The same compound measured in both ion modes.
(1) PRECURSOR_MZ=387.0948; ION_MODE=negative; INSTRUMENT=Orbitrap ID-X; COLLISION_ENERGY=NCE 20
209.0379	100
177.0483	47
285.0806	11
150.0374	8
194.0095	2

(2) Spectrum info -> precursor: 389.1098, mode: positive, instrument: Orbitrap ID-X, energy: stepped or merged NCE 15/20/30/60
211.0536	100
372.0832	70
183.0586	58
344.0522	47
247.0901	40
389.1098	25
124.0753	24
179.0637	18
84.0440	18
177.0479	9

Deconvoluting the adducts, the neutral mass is 388.1021 from 387.0948 as [M-H]-, 388.1025 from 389.1098 as [M+H]+.
Formula	C18H20N4O2S2
Fragments	from the [M+H]+ precursor, 372.0832 C18H18N3O2S2+; 344.0522 C16H14N3O2S2+; 247.0901 C13H15N2OS+; 211.0536 C9H11N2O2S+; 183.0586 C8H11N2OS+
Smiles	CCC(Sc1nc(=O)cc(C)[nH]1)C(=O)Nc1sc2c(c1C#N)CCCC2
